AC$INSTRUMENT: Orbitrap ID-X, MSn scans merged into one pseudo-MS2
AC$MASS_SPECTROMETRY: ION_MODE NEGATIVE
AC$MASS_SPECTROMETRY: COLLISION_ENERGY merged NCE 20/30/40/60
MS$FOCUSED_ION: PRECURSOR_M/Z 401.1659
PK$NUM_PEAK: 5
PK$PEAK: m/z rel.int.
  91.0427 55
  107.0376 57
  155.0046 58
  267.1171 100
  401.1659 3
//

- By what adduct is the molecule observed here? [M-H]-
- What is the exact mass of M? 402.1726
- What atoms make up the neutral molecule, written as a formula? C20H26N4O3S
- Ring/double-bond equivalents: 10
- SMILES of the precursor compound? CC1CC(C)CN(S(=O)(=O)c2ccc(NC(=O)NCc3cccnc3)cc2)C1
